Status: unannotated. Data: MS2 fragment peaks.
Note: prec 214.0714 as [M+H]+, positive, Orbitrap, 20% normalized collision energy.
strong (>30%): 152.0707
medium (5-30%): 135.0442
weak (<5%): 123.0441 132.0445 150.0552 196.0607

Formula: C9H11NO5
Smiles: NC(C(=O)O)C(O)c1ccc(O)c(O)c1
Name: droxidopa
